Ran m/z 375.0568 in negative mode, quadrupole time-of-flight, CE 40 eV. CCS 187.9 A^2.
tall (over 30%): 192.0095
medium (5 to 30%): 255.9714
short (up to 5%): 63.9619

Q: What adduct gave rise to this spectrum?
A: [M-H]-
Q: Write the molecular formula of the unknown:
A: C18H17ClN2O3S
Q: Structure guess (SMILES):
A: Cc1ccc(C)c(CS(=O)(=O)Cc2nc(-c3ccc(Cl)cc3)no2)c1
